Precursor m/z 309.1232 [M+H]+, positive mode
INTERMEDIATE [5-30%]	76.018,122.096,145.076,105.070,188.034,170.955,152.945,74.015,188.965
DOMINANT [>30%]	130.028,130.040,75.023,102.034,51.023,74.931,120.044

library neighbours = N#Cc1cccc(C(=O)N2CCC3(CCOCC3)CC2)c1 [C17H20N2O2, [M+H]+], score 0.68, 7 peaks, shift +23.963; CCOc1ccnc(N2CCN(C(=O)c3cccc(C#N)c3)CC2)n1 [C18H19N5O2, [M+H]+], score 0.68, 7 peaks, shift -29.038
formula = C18H16N2O3
fragments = 188.034 C10H6NO3+, 130.028 C8H4NO+, 122.096 C8H12N+, 120.044 C7H6NO+, 105.070 C8H9+, 102.034 C7H4N+, 75.023 C6H3+, 74.015 C6H2+
rdbe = 12
groups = ester, amide, nitrile, benzene ring
smiles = N#Cc1cccc(C(=O)OCC(=O)NCCc2ccccc2)c1
instrument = Orbitrap ID-X, MSn scans merged into one pseudo-MS2
collision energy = stepped or merged NCE 20/30/40/60
